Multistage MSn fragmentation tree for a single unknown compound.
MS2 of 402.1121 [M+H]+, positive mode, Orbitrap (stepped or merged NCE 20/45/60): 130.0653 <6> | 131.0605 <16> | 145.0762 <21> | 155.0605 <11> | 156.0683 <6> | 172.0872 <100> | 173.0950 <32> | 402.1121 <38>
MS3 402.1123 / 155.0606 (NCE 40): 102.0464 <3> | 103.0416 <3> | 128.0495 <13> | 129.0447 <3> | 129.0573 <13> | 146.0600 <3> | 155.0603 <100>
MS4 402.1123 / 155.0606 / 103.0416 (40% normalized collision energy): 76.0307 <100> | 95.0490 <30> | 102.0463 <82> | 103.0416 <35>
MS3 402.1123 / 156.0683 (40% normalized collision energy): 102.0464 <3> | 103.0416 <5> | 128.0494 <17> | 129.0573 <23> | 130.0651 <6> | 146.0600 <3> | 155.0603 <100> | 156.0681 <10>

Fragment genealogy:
C19H20N3O5S+, minus C9H13NO5S gives C10H7N2+
Formula	C19H19N3O5S
Smiles	COC(=O)c1ccc(S(=O)(=O)Nc2cc(C)nn2-c2ccccc2)cc1OC
